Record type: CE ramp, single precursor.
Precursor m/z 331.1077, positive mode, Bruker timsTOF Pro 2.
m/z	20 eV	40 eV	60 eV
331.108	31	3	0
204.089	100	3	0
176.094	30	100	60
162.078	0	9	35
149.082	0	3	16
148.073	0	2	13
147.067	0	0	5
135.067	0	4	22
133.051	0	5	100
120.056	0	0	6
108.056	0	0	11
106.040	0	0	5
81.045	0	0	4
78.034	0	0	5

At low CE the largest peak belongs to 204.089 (C9H10N5O+); by high CE, 133.051 (C6H5N4+) is largest.
What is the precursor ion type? [M+H]+. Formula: C15H15ClN6O. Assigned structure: CN(CC(=O)Nc1ccc(Cl)cc1)c1ncnc2c1cnn2C.
